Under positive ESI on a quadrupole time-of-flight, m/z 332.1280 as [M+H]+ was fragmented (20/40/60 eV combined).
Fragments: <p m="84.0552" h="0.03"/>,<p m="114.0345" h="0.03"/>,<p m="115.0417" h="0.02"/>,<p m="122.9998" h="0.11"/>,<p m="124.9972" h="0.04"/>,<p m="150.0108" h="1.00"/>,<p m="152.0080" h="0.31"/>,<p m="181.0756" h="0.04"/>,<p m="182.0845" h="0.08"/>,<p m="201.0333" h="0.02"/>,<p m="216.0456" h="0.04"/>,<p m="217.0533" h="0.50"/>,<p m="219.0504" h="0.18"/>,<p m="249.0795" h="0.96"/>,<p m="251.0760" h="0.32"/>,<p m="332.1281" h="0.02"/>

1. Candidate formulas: C21H17NO3 (-0.4 ppm), C10H22FN3O6S (-1.8 ppm), C16H18ClN5O (+2.2 ppm), C12H23ClFNO6 (+2.8 ppm), C10H25N3O5S2 (-8.6 ppm); 60 CHNOPSFCl formulas within 10 ppm
2. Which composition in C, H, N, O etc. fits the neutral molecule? C16H18ClN5O
3. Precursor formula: C16H19ClN5O+
4. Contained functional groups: methoxy, tertiary amine, nitrile, benzene ring, pyrrolidine, aryl chloride
5. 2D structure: C(c1ccc(Cl)cc1C#N)N1CC(OC)CC1c1nncn1C
